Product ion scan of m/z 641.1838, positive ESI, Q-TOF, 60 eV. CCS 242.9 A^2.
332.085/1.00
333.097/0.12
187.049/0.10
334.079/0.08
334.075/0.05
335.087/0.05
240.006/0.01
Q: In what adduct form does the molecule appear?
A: [2M+Na]+
Q: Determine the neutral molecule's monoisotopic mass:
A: 309.0970
Q: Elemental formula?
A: C14H19N3OS2
Q: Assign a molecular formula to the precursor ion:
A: C28H38N6NaO2S4+
Q: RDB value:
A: 7
